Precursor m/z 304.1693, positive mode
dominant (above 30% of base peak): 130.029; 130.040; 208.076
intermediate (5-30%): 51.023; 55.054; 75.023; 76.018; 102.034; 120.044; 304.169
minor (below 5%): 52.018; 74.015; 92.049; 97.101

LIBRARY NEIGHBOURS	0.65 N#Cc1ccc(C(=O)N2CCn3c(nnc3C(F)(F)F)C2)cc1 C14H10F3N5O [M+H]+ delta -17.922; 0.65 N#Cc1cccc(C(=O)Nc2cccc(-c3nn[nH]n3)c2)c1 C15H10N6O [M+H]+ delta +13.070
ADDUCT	[M+H-H2O]+
NEUTRAL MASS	321.1729
FORMULA	C21H23NO2
FRAGMENTS	208.076 C14H10NO+, 130.029 C8H4NO+, 120.044 C7H6NO+, 102.034 C7H4N+, 76.018 C5H2N+, 75.023 C6H3+, 55.054 C4H7+, 51.023 C4H3+
GROUPS	lactam, alcohol, benzene ring
SMILES	CC1CCC(N2C(=O)c3ccccc3C2(O)c2ccccc2)CC1
INSTRUMENT	Orbitrap ID-X, MSn scans merged into one pseudo-MS2
COLLISION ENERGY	merged NCE 20/30/40/60
